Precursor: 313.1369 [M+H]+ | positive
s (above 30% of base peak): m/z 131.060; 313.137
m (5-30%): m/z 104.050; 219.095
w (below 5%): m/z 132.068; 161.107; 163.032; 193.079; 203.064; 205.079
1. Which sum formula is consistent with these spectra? C18H20N2OS
2. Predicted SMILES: c1cccc2[nH]c(CSCCCOc3cccc(C)c3)nc12
3. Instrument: Orbitrap ID-X
4. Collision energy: stepped or merged NCE 20/30/60
